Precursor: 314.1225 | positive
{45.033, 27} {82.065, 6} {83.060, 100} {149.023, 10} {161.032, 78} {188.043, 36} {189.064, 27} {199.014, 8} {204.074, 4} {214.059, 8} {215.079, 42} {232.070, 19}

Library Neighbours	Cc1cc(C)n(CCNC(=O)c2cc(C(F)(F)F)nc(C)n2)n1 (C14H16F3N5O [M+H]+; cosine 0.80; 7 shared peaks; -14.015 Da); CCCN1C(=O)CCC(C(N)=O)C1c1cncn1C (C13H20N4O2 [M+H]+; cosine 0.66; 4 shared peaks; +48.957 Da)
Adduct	[M+H]+
Formula	C13H14F3N5O
Groups	amide, imidazole, pyrimidine, trifluoromethyl
Smiles	Cc1nc(C(=O)NCCn2ccnc2C)cc(C(F)(F)F)n1
Instrument	Orbitrap ID-X
Collision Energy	60% (normalized)
